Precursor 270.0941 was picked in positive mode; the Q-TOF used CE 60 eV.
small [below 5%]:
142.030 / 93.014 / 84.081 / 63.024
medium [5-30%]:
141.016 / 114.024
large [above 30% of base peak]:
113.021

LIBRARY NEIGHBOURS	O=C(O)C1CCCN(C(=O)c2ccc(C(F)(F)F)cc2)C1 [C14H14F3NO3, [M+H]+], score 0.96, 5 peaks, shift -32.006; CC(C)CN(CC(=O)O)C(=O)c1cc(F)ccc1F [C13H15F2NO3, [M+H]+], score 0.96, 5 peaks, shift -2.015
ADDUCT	[M+H]+
FORMULA	C13H13F2NO3
FRAGMENTS	141.016 C7H3F2O+; 113.021 C6H3F2+; 84.081 C5H10N+
SMILES	Fc1cc(F)cc(C(=O)N2CCCCC2C(=O)O)c1
NAME	1-(3,5-difluorobenzoyl)piperidine-2-carboxylic acid
